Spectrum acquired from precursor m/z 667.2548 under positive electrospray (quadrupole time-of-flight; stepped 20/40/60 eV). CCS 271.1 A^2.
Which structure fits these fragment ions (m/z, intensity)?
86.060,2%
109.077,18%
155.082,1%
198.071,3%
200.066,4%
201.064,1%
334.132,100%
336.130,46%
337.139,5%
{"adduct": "[2M+H]+", "formula": "C17H20ClN3O2", "smiles": "Cc1n[nH]c(C)c1CC(=O)N1CCOC(c2ccccc2Cl)C1"}
